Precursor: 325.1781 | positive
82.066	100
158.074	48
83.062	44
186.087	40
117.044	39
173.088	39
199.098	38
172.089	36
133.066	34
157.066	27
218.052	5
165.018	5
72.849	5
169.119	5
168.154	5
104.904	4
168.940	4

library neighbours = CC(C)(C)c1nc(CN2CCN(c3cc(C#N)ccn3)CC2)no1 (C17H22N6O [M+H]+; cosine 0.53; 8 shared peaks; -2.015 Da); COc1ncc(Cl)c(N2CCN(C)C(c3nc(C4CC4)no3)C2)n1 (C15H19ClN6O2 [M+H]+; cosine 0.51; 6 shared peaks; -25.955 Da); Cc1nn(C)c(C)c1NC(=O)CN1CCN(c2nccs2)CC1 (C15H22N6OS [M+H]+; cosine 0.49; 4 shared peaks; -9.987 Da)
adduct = [M+H]+
candidate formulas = C19H23F3O (+2.2 ppm), C17H20N6O (+3.0 ppm), C11H22F2N6O3 (-4.1 ppm), C14H24N6OS (-7.4 ppm), C14H30ClN2O2P (-7.8 ppm); 34 CHNOPSFCl formulas within 10 ppm
formula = C17H20N6O
groups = tertiary amine, nitrile, pyridine, piperazine
smiles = C1(c2nc(C3CC3)no2)CN(c2nc(C)ccc2C#N)CCN1C
instrument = Bruker timsTOF Pro 2
collision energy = 60 eV
ccs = 261.0
